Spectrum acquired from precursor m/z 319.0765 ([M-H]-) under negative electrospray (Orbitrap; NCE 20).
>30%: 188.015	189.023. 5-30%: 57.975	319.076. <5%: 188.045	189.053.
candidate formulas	C8H13F5N6S (-1.5 ppm), C16H12N6S (-2.0 ppm), C13H21O5PS (-3.0 ppm), C10H14ClF5N4 (+3.3 ppm); 42 CHNOPSFCl formulas within 5 ppm
formula	C16H12N6S
fragments	189.023 C8H5N4S-; 188.015 C8H4N4S-
smiles	C(Sc1n[nH]c2nc3ccccc3n12)c1nc2ccccc2[nH]1
